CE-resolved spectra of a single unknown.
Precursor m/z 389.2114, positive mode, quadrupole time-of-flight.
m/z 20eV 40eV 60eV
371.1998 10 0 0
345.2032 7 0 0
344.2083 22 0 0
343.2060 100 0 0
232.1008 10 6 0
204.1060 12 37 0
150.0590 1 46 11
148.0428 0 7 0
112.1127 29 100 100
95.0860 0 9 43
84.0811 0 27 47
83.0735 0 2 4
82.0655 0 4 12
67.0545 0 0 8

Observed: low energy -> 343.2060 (C17H31N2O3S+) base peak; high energy -> 112.1127 (C7H14N+) base peak.
Q: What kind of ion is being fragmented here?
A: [M+H]+
Q: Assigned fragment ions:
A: 343.2060 C17H31N2O3S+; 204.1060 C9H18NO2S+; 150.0590 C5H12NO2S+; 112.1127 C7H14N+; 95.0860 C7H11+; 84.0811 C5H10N+; 82.0655 C5H8N+
Q: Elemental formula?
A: C18H32N2O5S
Q: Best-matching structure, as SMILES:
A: CCCCS(=O)(=O)N1CCC(C(=O)NC2(C(=O)O)CCC(C)CC2)CC1
